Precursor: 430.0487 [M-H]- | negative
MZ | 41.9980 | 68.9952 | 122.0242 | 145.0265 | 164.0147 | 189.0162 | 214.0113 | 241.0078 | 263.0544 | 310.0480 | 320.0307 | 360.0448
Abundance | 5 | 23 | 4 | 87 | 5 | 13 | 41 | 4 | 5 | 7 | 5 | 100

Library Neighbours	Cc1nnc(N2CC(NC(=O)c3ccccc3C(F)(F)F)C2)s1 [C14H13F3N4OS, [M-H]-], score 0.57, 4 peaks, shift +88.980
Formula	C17H10F9NO2
Fragments	145.0265 C7H4F3-, 68.9952 CF3-, 41.9980 CNO-
Groups	amide; alcohol; benzene ring; trifluoromethyl
Smiles	O=C(Nc1ccc(C(O)(C(F)(F)F)C(F)(F)F)cc1)c1ccc(C(F)(F)F)cc1
Instrument	Orbitrap ID-X
Collision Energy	NCE 60
